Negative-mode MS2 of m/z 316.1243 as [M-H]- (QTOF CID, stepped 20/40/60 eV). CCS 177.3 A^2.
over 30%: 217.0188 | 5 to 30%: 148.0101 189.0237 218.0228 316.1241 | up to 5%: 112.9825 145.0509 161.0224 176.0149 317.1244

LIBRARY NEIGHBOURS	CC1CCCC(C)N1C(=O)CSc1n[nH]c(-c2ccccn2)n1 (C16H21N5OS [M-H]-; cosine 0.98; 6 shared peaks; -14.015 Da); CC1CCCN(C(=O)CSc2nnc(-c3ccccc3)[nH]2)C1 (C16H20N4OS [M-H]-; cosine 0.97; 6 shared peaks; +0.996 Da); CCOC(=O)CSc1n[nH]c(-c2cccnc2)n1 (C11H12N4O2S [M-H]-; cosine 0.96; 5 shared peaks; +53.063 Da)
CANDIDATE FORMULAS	C15H19N5OS (+1.7 ppm), C10H23NO10 (-2.0 ppm), C11H25ClFN3O2S (-7.7 ppm), C11H21F2NO7 (+9.4 ppm); 40 CHNOPSFCl formulas within 10 ppm
FORMULA	C15H19N5OS
PRECURSOR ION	C15H18N5OS-
FRAGMENTS	217.0188 C9H5N4OS-; 189.0237 C8H5N4S-; 145.0509 C7H5N4-
GROUPS	amide; thioether; pyridine; piperidine
SMILES	CC1CCCCN1C(=O)CSc1n[nH]c(-c2ccccn2)n1
